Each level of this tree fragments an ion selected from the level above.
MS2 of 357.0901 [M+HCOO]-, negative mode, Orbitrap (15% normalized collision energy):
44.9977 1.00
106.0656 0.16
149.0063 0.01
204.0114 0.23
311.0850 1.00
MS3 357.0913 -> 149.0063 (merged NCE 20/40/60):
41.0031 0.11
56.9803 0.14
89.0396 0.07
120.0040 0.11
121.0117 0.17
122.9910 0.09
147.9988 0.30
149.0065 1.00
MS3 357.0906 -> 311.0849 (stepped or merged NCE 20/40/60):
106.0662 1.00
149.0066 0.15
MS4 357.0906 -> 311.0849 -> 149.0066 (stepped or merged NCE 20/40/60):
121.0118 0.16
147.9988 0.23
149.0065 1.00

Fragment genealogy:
C18H17N2O4S- -(C10H12N2O3)-> C8H5OS-
C18H17N2O4S- -(CH2O2)-> C17H15N2O2S- -(C9H10N2O)-> C8H5OS-
1. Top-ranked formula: C17H16N2O2S
2. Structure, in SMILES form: Cc1ccccc1NC(=O)NCc1cc(-c2ccoc2)cs1
